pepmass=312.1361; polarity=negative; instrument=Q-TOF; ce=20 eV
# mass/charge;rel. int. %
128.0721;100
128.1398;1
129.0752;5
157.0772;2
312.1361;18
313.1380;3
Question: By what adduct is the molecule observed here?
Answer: [M-H]-
Question: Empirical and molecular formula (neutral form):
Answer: C17H19N3O3
Question: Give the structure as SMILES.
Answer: CC1(C(=O)O)CCN(C(=O)Cc2ccc(-n3cccn3)cc2)C1
Question: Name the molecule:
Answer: 3-methyl-1-{2-[4-(1H-pyrazol-1-yl)phenyl]acetyl}pyrrolidine-3-carboxylic acid
